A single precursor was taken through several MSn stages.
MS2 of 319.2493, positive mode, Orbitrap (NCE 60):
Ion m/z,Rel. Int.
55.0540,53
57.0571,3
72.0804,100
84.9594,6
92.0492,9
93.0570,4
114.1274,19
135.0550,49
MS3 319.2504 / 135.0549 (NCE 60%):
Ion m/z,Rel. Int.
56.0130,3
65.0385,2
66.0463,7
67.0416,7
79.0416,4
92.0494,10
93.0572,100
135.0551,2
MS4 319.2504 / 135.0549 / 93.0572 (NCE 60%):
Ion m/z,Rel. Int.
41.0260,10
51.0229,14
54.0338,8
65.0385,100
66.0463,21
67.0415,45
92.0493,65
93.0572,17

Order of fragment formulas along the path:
C18H31N4O+, minus C11H24N2 gives C7H7N2O+, minus CNO gives C6H7N+
1. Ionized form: [M+H]+
2. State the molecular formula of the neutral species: C18H30N4O
3. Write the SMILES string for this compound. CC1CC(C)CN(C(C)(C)CNC(=O)NCc2cccnc2)C1
